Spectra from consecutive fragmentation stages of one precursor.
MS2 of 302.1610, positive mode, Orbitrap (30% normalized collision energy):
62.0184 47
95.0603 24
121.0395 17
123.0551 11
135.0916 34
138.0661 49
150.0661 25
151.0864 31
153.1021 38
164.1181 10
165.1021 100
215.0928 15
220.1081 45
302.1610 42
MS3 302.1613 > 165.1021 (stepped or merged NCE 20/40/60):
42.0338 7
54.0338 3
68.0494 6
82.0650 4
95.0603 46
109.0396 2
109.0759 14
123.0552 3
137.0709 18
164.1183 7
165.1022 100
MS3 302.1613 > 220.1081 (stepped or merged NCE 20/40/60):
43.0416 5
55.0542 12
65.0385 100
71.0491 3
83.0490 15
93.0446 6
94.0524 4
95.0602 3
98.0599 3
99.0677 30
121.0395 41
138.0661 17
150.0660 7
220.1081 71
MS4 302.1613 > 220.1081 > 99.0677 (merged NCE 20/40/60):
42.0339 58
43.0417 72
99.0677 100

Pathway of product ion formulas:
C15H20N5O2+ -(C6H7N3O)-> C9H13N2O+
C15H20N5O2+ -(C4H6N2)-> C11H14N3O2+ -(C6H5N2O)-> C5H9NO+
1. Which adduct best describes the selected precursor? [M+H]+
2. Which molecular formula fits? C15H19N5O2
3. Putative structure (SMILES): c1nn(C)cc1C1(CNC(=O)c2ccnnc2C)CCCO1
